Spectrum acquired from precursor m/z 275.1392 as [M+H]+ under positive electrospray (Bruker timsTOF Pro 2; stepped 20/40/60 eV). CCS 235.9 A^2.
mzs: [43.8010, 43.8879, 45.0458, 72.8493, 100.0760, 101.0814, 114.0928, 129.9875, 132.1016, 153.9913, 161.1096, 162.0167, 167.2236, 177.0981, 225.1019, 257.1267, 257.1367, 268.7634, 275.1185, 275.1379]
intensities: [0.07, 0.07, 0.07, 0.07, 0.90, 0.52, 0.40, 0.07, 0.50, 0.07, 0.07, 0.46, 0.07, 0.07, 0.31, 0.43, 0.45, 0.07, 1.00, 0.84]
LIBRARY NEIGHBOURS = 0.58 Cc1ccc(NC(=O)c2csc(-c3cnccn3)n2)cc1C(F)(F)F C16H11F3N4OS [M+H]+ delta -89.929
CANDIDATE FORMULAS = C15H18N2O3 (+0.7 ppm), C12H22ClF3O (+2.9 ppm), C11H22F3O2P (+3.5 ppm); 19 CHNOPSFCl formulas within 10 ppm
FORMULA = C15H18N2O3
FRAGMENTS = 132.1016 C6H14NO2+, 101.0814 C5H11NO+, 100.0760 C5H10NO+
NAME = 4-{2-[(2S,4R)-2-(hydroxymethyl)-4-methoxypyrrolidin-1-yl]-2-oxoethyl}benzonitrile
SMILES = COC1CC(CO)N(C(=O)Cc2ccc(C#N)cc2)C1
